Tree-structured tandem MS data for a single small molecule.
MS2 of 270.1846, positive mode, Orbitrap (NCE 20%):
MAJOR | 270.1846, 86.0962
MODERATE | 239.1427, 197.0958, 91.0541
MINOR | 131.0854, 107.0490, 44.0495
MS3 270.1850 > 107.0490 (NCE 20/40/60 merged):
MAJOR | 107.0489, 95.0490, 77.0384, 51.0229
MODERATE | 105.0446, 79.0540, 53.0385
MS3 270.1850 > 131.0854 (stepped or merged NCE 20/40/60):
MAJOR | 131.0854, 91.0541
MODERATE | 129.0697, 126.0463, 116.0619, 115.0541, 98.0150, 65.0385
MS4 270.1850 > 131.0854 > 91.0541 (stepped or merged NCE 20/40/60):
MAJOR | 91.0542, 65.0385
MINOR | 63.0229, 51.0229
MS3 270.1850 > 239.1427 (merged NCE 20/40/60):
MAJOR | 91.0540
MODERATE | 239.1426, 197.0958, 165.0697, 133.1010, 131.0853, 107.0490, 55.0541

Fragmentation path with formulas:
C18H24NO+ -(C11H17N)-> C7H7O+
C18H24NO+ -(C8H13NO)-> C10H11+ -(C3H4)-> C7H7+
C18H24NO+ -(CH5N)-> C17H19O+
Adduct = [M+H]+
Formula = C18H23NO
Smiles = CNCCCCOc1ccccc1Cc1ccccc1
Name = Bifemelane
